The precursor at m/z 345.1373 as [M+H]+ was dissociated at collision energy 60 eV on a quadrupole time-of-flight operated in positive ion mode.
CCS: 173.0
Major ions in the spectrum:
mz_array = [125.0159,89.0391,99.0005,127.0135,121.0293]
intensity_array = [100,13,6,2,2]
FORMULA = C19H21ClN2O2
SMILES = c1cccc(C(=O)N2CCC(CN)C2)c1OCc1ccccc1Cl
